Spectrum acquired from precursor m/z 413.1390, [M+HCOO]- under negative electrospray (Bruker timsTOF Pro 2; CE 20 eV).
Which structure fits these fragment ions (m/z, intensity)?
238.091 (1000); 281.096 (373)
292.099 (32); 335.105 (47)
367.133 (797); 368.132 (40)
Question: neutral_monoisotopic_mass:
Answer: 368.1406
Question: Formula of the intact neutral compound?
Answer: C17H24N2O5S
Question: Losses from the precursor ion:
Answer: CH2O2 (formic acid from the adduct) to 367.133
Question: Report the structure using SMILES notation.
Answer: COC(=O)CCNC(=O)Cc1ccc(S(=O)(=O)N2CCCCC2)cc1
